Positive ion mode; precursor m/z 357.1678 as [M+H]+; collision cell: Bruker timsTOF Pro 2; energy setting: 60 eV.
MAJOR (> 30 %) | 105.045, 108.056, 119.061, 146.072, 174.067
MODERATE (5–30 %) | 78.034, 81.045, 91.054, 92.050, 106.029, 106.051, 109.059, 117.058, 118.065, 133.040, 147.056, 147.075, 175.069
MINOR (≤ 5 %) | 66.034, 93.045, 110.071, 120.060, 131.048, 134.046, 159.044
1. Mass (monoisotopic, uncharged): 356.1597
2. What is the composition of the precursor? C17H21N6O3+
3. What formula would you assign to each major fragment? 174.067 C9H8N3O+; 146.072 C8H8N3+; 108.056 C5H6N3+
4. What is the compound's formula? C17H20N6O3
5. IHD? 11
6. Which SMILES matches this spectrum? Cc1cc2ncc(C(=O)N3CC(C)OC(c4nc(C)no4)C3)c(C)n2n1
